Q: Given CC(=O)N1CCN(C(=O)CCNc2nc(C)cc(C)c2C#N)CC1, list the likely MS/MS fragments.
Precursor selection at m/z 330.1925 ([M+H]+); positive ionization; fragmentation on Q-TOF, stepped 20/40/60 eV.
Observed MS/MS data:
strong (over 30%): 148.0873 [C8H10N3+], 160.0876 [C9H10N3+], 330.1931 [C17H24N5O2+]
medium (5 to 30%): 87.0918 [C4H11N2+], 94.0293 [C5H4NO+], 98.0602 [C5H8NO+], 104.0500 [C7H6N+], 122.0241 [C6H4NO2+], 129.1027 [C6H13N2O+], 131.0609 [C8H7N2+], 133.0766 [C8H9N2+], 141.1026 [C7H13N2O+], 150.0554 [C8H8NO2+], 183.1135 [C9H15N2O2+], 202.0980 [C11H12N3O+]
weak (up to 5%): 77.0386, 86.0603 [C4H8NO+], 99.0919 [C5H11N2+], 112.0762 [C6H10NO+], 113.0725 [C5H9N2O+]
CCS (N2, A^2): 180.7
